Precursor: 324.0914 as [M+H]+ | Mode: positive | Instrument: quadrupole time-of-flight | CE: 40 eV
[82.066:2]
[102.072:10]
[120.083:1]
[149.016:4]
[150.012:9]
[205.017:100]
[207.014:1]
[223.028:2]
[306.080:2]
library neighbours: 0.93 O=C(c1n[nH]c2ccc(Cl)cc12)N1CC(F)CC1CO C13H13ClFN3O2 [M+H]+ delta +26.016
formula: C15H15ClFN3O2
smiles: O=C(c1cc(-c2ccccc2Cl)[nH]n1)N1CC(F)CC1CO
name: [(2S,4S)-1-[5-(2-chlorophenyl)-1H-pyrazole-3-carbonyl]-4-fluoropyrrolidin-2-yl]methanol
